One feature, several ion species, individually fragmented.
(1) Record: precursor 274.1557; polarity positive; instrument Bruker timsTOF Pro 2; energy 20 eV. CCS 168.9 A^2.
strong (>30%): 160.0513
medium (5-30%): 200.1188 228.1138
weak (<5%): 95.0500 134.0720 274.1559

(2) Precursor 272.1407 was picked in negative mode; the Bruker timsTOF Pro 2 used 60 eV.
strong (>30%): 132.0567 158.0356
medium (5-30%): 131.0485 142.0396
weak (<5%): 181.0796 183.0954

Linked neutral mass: 273.1484 from 274.1557 as [M+H]+; 273.1480 from 272.1407 as [M-H]-
{"formula": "C15H19N3O2", "fragments": "from the [M+H]+ precursor, 228.1138 C13H14N3O+; 200.1188 C12H14N3+; 160.0513 C8H6N3O+; 134.0720 C7H8N3+", "smiles": "CCOC1(C(=O)Nc2nc3ccccc3[nH]2)CCCC1"}
